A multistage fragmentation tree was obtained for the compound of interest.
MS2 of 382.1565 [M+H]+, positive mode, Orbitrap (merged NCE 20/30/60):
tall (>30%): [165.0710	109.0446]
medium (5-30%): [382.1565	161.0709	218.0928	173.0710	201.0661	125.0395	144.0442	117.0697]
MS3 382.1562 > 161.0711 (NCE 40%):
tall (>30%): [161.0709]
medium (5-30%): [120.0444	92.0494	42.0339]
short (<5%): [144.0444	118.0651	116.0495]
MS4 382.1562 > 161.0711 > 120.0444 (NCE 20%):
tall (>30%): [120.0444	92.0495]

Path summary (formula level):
C21H21FN3O3+ -(C12H12FNO2)-> C9H9N2O+ -(C2H3N)-> C7H6NO+
FORMULA	C21H20FN3O3
SMILES	COc1cc2c(cc1F)CCC2NC(=O)Cn1c(C)nc2ccccc2c1=O
